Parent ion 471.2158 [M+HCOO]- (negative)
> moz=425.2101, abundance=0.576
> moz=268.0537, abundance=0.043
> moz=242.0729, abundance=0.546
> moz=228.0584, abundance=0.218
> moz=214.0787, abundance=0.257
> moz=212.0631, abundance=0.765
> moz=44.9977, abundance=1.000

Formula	C22H27FN6O2
Fragments	425.2101 C22H26FN6O2-, 268.0537 C14H7FN3O2-, 228.0584 C12H7FN3O-, 214.0787 C12H9FN3-, 212.0631 C12H7FN3-
Smiles	C(=O)(Cn1c(=O)n(-c2ccc(F)cc2)c2ncccc21)NCCN1CCN(CC)CC1
Name	N-[2-(4-ETHYLPIPERAZIN-1-YL)ETHYL]-2-[3-(4-FLUOROPHENYL)-2-OXO-1H,2H,3H-IMIDAZO[4,5-B]PYRIDIN-1-YL]ACETAMIDE
Instrument	Orbitrap ID-X
Collision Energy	merged NCE 15/20/60
